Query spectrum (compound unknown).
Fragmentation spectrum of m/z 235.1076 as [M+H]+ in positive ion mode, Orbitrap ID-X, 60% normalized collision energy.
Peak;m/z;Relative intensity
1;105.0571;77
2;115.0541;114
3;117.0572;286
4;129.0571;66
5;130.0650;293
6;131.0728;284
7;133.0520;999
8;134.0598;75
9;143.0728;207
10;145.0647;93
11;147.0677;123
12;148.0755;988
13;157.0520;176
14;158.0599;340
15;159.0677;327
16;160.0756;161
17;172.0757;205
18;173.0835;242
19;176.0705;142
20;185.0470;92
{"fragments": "158.0599 C10H8NO+, 148.0755 C9H10NO+, 133.0520 C8H7NO+", "formula": "C12H14N2O3", "groups": "carboxylic acid; methoxy; primary amine; benzene ring; indole", "name": "5-Methoxy-dl-tryptophan", "smiles": "COc1ccc2[nH]cc(CC(N)C(=O)O)c2c1", "reported_from": "Solanum lycopersicum"}
